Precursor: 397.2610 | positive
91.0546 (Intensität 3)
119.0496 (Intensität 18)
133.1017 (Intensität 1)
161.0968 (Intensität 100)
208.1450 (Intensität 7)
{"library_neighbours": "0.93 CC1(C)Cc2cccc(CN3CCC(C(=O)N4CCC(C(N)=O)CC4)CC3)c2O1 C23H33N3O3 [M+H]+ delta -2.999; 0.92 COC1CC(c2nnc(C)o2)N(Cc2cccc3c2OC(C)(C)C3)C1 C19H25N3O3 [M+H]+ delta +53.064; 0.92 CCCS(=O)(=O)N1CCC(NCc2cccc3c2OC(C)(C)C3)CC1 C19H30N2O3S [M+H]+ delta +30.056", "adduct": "[M+H]+", "candidate_formulas": "C23H32N4O2 (+3.0 ppm), C12H32N10O5 (-5.0 ppm), C28H32N2 (-7.1 ppm), C17H37ClN4O4 (+8.6 ppm); 43 CHNOPSFCl formulas within 10 ppm", "formula": "C23H32N4O2", "smiles": "Cc1nn(C)c(C)c1C1C(CNCc2cccc3c2OC(C)(C)C3)CC(=O)N1C", "instrument": "Bruker timsTOF Pro 2", "collision_energy": "40 eV", "ccs": "197.1"}
